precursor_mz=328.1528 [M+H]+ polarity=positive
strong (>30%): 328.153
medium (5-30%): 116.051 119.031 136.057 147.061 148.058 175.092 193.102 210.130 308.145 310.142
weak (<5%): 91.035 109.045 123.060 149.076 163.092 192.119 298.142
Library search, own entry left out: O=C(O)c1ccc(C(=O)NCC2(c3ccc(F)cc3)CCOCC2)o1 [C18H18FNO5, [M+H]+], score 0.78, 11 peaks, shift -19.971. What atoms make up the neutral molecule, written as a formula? C17H20F3NO2. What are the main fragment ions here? 193.102 C12H14FO+, 175.092 C12H12F+, 148.058 C6H8F2NO+, 136.057 C5H8F2NO+, 119.031 C5H5F2O+. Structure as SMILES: O=C(NCC1(c2cccc(F)c2)CCOCC1)C1CC1C(F)F. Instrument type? Bruker timsTOF Pro 2. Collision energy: 20 eV. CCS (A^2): 172.6.
